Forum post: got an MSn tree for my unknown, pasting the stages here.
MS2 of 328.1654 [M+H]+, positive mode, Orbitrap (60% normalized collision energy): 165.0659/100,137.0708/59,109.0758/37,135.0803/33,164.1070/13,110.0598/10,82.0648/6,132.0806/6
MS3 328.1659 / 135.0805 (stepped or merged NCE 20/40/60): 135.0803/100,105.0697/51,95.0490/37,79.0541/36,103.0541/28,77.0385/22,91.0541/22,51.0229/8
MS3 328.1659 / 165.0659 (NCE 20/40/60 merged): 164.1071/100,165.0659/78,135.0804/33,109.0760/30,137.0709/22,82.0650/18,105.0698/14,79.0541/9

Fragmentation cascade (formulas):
C18H22N3O3+, minus C9H11N3O2 gives C9H11O+
C18H22N3O3+, minus C10H13NO gives C8H9N2O2+
FORMULA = C18H21N3O3
SMILES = COc1cccc2c1CCN(C(=O)Nc1c(C)ccn(C)c1=O)C2
